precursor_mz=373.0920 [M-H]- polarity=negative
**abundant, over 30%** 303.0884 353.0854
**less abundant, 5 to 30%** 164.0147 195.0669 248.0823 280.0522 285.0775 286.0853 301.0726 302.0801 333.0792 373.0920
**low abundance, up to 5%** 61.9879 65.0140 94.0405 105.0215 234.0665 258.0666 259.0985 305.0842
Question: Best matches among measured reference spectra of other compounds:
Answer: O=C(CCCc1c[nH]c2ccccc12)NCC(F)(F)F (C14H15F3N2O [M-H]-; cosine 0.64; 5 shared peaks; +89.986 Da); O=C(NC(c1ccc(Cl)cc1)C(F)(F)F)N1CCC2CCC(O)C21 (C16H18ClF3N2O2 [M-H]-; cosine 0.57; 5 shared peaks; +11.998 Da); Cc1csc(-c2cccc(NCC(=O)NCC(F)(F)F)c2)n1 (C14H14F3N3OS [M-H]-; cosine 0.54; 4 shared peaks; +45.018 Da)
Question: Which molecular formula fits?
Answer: C18H13F3N4O2
Question: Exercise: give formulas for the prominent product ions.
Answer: 353.0854 C18H11F2N4O2-, 333.0792 C18H10FN4O2-, 303.0884 C17H11N4O2-, 301.0726 C17H9N4O2-, 285.0775 C17H9N4O-, 195.0669 C11H7N4-
Question: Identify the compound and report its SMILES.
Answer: O=C(Nc1ccc(OC(F)F)cc1F)c1cccc(Nc2ncccn2)c1
Question: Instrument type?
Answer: Orbitrap ID-X
Question: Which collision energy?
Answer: NCE 20/30/60 merged
